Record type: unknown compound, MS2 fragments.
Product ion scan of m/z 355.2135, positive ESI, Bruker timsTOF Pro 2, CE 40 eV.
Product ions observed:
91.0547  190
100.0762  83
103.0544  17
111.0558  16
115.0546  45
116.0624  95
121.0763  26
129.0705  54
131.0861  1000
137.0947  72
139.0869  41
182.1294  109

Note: [M+H]+ assumed; M = 355.2135 - 1.0073 = 354.2062 Da.
Candidate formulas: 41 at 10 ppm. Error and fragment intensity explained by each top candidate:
C17H27FN4O3 -1.4 ppm, 100%
C20H26N4O2 +1.8 ppm, 100%
C13H23FN10O +6.2 ppm, 100%
Fragment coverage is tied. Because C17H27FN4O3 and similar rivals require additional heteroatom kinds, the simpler C20H26N4O2 is chosen (+1.8 ppm; RDBE 10).
Top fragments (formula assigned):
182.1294 C9H16N3O+, loss of C11H11NO
139.0869 C7H11N2O+, loss of C13H16N2O
131.0861 C10H11+, loss of C10H16N4O2
129.0705 C10H9+, loss of C10H18N4O2
116.0624 C9H8+, loss of C11H19N4O2
115.0546 C9H7+, loss of C11H20N4O2
100.0762 C5H10NO+, loss of C15H17N3O; methylene-morpholinium
91.0547 C7H7+, loss of C13H20N4O2; benzyl/tropylium
The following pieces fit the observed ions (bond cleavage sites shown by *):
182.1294 *N1CCOC(C)(c2cnn(C)c2)C1
131.0861 *Cc1ccc(C2CC2)cc1
129.0705 *Cc1ccc(C2CC2)cc1
116.0624 *c1ccc(C2CC2)cc1
Best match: Cn1cc(C2(C)CN(C(=O)NCc3ccc(C4CC4)cc3)CCO2)cn1 [C20H26N4O2]
